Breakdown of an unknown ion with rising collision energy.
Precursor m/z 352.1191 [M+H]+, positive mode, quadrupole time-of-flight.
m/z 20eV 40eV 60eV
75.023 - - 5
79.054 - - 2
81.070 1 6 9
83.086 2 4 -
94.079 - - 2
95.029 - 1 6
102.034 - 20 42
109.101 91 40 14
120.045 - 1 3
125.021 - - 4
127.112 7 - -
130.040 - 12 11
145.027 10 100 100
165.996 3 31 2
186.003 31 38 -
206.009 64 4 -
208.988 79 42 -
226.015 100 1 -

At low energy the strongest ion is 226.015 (C7H7F3NO2S+), but at high energy 145.027 (C7H4F3+) outgrows it.
Fragments: 226.015 C7H7F3NO2S+, 208.988 C7H4F3O2S+, 165.996 C7H4NO2S+, 145.027 C7H4F3+, 109.101 C8H13+
Formula: C15H20F3NO3S
Smiles: O=S(=O)(NC1CCCCCC1CO)c1ccccc1C(F)(F)F
Name: N-[2-(hydroxymethyl)cycloheptyl]-2-(trifluoromethyl)benzene-1-sulfonamide
